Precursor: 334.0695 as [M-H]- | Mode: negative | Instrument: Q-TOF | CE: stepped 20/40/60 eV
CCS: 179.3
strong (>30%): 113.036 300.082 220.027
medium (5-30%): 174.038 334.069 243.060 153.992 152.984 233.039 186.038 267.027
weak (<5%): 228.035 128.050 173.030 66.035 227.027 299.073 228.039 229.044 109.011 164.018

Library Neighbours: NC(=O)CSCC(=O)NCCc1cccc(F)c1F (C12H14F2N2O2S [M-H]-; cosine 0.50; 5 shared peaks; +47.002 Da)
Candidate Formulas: C10H20F2NO5PS (0.0 ppm), C15H9N7O3 (+0.3 ppm), C9H23Cl2N5S2 (-1.2 ppm), C15H17N3O2S2 (+1.7 ppm), C9H20Cl2FN5OS (+5.4 ppm); 85 CHNOPSFCl formulas within 10 ppm
Formula: C15H17N3O2S2
Precursor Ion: C15H16N3O2S2-
Smiles: CNC(=O)CNC(=O)c1c(-n2cccc2)sc2c1CCSC2
